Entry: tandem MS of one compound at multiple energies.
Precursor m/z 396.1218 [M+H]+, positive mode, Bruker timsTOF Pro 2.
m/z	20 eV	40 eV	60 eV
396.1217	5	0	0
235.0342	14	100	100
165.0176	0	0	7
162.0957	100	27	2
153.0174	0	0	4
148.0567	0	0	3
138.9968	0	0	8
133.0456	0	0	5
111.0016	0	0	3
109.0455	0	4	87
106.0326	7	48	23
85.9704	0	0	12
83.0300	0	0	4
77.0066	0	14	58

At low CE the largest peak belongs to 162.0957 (C7H16NOS+); by high CE, 235.0342 (C11H8FN2OS+) is largest.
Chemical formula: C18H22FN3O2S2. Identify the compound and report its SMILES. CC1(C)CCN(C(=O)Nc2ncc(Cc3ccc(F)cc3)s2)CCS1=O.
